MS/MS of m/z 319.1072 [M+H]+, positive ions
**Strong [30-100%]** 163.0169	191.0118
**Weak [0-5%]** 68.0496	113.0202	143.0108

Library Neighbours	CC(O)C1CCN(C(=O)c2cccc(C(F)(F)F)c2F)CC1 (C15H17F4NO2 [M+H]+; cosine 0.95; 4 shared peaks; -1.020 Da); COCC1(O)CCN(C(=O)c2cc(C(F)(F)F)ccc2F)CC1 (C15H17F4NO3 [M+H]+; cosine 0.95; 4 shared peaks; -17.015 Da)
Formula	C14H14F4N2O2
Groups	amide; secondary amine; benzene ring; morpholine; pyrrolidine; trifluoromethyl; aryl fluoride
Smiles	O=C(c1cccc(C(F)(F)F)c1F)N1CCOC2CNCC21
Instrument	Bruker timsTOF Pro 2
Collision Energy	60 eV
Ccs	168.3
